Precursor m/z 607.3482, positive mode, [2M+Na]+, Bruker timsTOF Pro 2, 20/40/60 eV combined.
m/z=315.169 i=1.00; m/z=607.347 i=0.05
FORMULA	C16H24N2O3
